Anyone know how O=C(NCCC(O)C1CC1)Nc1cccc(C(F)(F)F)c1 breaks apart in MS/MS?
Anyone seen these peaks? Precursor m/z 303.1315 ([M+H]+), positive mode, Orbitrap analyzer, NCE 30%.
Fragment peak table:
up to 5%: m/z 217.0581 [C9H8F3N2O+]
5 to 30%: m/z 56.0492 [C3H6N+] / 79.0538 [C6H7+] / 139.0551 / 205.0580 [C8H8F3N2O+] / 285.1206 [C14H16F3N2O+]
over 30%: m/z 81.0694 [C6H9+] / 98.0960 [C6H12N+]
